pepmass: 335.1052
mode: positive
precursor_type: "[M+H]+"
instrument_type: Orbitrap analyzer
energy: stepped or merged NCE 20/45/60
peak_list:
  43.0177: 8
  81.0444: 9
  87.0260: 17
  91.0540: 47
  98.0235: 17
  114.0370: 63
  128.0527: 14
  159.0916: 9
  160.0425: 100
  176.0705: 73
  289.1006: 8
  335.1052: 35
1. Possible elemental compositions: C14H20FO6P (-0.7 ppm), C16H18N2O4S (-2.4 ppm), C12H11F5N6 (+4.2 ppm); 46 CHNOPSFCl formulas within 5 ppm
2. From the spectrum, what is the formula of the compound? C16H18N2O4S
3. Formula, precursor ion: C16H19N2O4S+
4. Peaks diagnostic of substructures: 91.0540 = benzyl/tropylium
5. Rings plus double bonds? 9
6. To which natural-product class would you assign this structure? Amino acids and Peptides; β-lactams
7. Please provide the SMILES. CC1(C)SC2C(NC(=O)Cc3ccccc3)C(=O)N2C1C(=O)O
8. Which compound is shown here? penicillin g
9. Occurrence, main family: Trichocomaceae
